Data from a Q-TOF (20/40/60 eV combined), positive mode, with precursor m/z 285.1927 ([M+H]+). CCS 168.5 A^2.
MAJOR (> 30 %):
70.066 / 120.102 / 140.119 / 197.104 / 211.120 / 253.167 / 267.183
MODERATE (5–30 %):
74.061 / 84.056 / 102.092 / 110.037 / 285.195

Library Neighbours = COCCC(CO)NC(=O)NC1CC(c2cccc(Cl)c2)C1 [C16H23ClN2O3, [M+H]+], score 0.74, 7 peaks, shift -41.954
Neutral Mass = 284.1848
Formula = C13H24N4O3
Precursor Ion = C13H25N4O3+
Fragments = 253.167 C12H21N4O2+; 140.119 C7H14N3+; 120.102 C5H14NO2+
Smiles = C(CO)(CCOC)NC(=O)Nc1cnn(C(C)(C)C)c1
